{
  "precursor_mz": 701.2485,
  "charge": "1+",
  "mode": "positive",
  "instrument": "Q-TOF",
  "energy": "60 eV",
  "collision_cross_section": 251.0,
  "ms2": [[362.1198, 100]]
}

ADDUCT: [2M+Na]+
FORMULA: C17H22FNO3S
PRECURSOR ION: C34H44F2N2NaO6S2+
